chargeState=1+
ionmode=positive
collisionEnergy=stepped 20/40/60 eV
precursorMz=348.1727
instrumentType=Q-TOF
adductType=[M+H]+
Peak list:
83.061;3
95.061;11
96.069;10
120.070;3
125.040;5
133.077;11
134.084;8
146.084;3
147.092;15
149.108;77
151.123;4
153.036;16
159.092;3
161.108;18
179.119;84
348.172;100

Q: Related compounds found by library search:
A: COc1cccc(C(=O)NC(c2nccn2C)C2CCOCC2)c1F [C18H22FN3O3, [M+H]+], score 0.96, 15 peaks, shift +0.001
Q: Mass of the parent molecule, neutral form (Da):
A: 347.1645
Q: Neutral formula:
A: C18H22FN3O3
Q: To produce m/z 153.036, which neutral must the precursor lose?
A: C10H17N3O
Q: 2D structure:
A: COc1cc(C(=O)NC(c2nccn2C)C2CCOCC2)ccc1F
